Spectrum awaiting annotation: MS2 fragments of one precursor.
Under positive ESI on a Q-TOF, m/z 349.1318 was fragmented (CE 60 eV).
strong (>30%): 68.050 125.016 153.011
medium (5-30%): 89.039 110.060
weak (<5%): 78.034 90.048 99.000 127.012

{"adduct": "[M+H]+", "formula": "C18H21ClN2O3", "smiles": "Cc1noc(C)c1COC1CCN(C(=O)c2cccc(Cl)c2C)C1"}
